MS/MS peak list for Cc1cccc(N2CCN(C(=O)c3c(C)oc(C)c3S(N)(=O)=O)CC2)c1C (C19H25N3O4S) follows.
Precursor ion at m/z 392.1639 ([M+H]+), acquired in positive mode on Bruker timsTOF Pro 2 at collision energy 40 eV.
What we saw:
271.0755[3.7];
204.0151[5.6];
203.1185[2.7];
202.0176[100.0];
191.1548[17.9];
188.1304[3.1];
185.1080[3.8];
184.0066[2.3];
155.0169[2.0];
148.1124[5.7];
139.0394[9.6];
138.0316[4.2];
137.0236[3.3];
110.0602[7.0]
Ion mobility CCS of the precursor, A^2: 187.8
